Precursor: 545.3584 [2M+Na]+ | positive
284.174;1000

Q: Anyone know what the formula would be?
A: C15H23N3O
Q: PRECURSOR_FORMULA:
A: C30H46N6NaO2+
Q: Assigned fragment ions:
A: 284.174 C15H23N3NaO+
Q: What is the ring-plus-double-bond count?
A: 6
Q: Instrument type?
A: Bruker timsTOF Pro 2
Q: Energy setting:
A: 40 eV
Q: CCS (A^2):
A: 241.7
